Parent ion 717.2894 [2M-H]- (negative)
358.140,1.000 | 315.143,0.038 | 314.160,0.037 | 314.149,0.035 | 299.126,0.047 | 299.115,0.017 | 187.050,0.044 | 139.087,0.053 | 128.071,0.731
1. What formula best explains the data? C18H21N3O5
2. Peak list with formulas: 358.140 C18H20N3O5-; 314.149 C17H20N3O3-; 187.050 C10H7N2O2-; 128.071 C6H10NO2-
3. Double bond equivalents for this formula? 10
4. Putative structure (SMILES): COc1ccc(-c2noc(CCC(=O)N3CCC(C)(C(=O)O)C3)n2)cc1
5. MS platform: Bruker timsTOF Pro 2
6. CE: 60 eV
7. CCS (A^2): 251.0
